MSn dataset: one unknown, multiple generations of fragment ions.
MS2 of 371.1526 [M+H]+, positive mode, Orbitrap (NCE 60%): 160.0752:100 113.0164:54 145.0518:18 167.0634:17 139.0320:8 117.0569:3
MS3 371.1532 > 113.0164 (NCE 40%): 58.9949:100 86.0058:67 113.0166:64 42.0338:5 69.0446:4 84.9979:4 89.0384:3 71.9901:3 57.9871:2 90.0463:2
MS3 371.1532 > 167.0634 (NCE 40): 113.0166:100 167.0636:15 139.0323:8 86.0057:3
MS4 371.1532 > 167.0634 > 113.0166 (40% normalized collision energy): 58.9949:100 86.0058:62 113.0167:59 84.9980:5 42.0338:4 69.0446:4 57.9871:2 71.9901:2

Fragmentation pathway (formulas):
C19H23N4O2S+ -(C15H18N2O2)-> C4H5N2S+
C19H23N4O2S+ -(C11H12N2O2)-> C8H11N2S+ -(C4H6)-> C4H5N2S+
FORMULA: C19H22N4O2S
SMILES: COc1ccc2[nH]cc(CC(=O)NC3CCN(c4nccs4)CC3)c2c1
